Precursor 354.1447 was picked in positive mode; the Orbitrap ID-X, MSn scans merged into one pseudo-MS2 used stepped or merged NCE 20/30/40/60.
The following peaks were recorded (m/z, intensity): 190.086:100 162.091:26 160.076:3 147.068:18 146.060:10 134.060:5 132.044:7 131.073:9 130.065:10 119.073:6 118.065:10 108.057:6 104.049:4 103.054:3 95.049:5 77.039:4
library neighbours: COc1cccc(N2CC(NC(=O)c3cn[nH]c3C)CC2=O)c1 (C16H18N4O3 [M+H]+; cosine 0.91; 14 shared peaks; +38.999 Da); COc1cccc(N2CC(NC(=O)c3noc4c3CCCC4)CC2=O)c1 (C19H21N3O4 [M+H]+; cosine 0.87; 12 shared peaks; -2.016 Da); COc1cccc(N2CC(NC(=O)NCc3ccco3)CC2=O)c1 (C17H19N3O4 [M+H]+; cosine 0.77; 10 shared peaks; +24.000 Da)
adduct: [M+H]+
neutral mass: 353.1376
candidate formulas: C19H19N3O4 (-0.4 ppm), C13H24ClF4NO3 (-1.9 ppm), C12H21F6N3S (+3.9 ppm); 34 CHNOPSFCl formulas within 5 ppm
formula: C19H19N3O4
groups: amide; lactam; methoxy; benzene ring
smiles: COc1cccc(N2CC(NC(=O)c3cccc(C(N)=O)c3)CC2=O)c1
